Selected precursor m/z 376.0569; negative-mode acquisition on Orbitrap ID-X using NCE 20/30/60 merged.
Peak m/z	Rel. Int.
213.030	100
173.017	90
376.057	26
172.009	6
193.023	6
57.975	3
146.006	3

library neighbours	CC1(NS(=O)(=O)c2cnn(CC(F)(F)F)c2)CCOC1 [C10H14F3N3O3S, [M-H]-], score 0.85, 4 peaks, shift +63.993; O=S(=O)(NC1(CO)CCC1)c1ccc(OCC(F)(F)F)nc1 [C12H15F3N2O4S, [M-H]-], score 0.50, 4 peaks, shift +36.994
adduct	[M-H]-
neutral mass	377.0646
formula	C17H13F2N3O3S
fragments	213.030 C9H7F2N2S-
rdbe	12
smiles	Cc1cc(C(F)F)nc2sc(C(=O)Nc3ccc4c(c3)OCO4)c(N)c12
